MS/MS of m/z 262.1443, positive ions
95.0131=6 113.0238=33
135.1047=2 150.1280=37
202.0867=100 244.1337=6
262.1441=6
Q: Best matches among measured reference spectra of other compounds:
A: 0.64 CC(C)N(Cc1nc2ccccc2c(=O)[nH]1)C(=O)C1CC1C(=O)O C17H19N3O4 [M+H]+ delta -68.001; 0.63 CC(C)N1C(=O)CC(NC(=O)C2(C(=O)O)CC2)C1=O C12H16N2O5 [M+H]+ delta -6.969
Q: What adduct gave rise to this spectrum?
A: [M+H]+
Q: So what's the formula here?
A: C15H19NO3
Q: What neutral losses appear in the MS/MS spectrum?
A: H2O (water) to 244.1337
Q: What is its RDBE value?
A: 7
Q: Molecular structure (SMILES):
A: CC(C)c1ccc(N(C)C(=O)C2(C(=O)O)CC2)cc1
Q: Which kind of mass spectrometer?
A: Bruker timsTOF Pro 2
Q: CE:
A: 20 eV
Q: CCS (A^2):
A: 241.6
